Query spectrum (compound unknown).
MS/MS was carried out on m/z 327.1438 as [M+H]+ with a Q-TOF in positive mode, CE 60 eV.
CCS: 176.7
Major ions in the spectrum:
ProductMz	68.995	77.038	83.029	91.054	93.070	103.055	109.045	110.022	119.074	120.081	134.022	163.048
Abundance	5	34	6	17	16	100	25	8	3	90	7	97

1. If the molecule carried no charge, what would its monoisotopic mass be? 326.1354
2. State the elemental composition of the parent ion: C15H18F3N4O+
3. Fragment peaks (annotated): 163.048 C6H6F3N2+; 120.081 C8H10N+; 103.055 C8H7+
4. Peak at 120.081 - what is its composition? C8H10N+
5. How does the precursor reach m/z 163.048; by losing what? C9H12N2O
6. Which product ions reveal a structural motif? 120.081 = phenylalanine immonium; 91.054 = benzyl/tropylium; 77.038 = phenyl
7. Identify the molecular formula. C15H17F3N4O
8. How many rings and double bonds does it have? 8
9. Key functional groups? amide, primary amine, benzene ring, pyrazole, trifluoromethyl
10. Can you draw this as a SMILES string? Cn1cc(CNC(=O)C(N)Cc2ccccc2)c(C(F)(F)F)n1
